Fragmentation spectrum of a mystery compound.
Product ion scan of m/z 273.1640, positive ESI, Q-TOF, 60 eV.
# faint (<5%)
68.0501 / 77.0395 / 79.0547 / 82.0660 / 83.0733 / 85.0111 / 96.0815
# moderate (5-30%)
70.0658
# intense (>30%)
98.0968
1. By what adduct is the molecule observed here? [M+H]+
2. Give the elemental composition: C13H24N2O2S
3. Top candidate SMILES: N(C(=O)C1CCCCN1C)C1(CO)CCSCC1
